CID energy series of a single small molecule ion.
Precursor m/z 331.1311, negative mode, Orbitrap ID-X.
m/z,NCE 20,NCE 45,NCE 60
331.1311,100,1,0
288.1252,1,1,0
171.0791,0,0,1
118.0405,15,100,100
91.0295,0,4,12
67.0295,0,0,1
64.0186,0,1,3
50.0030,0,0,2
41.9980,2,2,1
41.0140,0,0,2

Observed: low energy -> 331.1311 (C18H15N6O-) base peak; high energy -> 118.0405 (C6H4N3-) base peak.
- Ionization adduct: [M-H]-
- Fragmentation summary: 118.0405 C6H4N3-
- Neutral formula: C18H16N6O
- Annotated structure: Cc1cc(C)n(-c2ccc(NC(=O)c3[nH]nc4ncccc34)cc2)n1
